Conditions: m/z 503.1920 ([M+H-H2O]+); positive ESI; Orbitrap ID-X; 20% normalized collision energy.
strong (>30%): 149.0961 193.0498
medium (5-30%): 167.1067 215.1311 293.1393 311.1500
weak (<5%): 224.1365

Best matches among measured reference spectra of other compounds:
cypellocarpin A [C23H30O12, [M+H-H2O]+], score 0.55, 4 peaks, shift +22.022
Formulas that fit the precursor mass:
C27H36O6S2 (-0.1 ppm), C30H33ClN2O2S (+0.3 ppm), C26H32O11 (+1.6 ppm), C20H33F4N2O7P (-1.7 ppm), C17H38Cl2N8O2S2 (+3.2 ppm); 212 CHNOPSFCl formulas within 5 ppm
Chemical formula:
C26H32O11
Name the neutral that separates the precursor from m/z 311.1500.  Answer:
C10H8O4
Rings/DBs:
11
Superclass/class:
Lipids and lipid-like molecules > Saccharolipids
NP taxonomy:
Polyketides > Chromanes
Predicted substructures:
ester, phenol, alcohol, glycoside, benzene ring
Deduced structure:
Cc1cc(=O)c2c(O)cc(OC3OC(COC(=O)C4=CCC(C(C)(C)O)CC4)C(O)C(O)C3O)cc2o1
Compound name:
cypellocarpin C
Source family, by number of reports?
Myrtaceae
